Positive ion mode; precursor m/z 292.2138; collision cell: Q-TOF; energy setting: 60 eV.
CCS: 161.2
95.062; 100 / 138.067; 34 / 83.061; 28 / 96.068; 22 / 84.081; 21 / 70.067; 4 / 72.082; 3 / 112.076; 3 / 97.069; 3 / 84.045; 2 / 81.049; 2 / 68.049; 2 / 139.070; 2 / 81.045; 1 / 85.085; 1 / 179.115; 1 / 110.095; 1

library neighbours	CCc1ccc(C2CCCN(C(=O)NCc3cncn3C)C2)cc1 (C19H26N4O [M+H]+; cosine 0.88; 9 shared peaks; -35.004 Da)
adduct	[M+H]+
neutral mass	291.2059
formula	C15H25N5O
precursor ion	C15H26N5O+
name	N-[(1-methyl-1H-imidazol-5-yl)methyl]-3-(pyrrolidin-1-yl)piperidine-1-carboxamide
smiles	Cn1cncc1CNC(=O)N1CCCC(N2CCCC2)C1
